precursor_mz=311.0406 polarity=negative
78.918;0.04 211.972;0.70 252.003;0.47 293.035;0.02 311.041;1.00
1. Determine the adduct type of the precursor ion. [M-H]-
2. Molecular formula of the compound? C13H17BrN2O2
3. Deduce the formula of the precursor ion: C13H16BrN2O2-
4. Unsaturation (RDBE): 6
5. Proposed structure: Cc1cc(Br)cc(C(=O)NC(C)(C)CC(N)=O)c1
6. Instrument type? Bruker timsTOF Pro 2
7. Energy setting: 20 eV
8. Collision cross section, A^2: 167.2
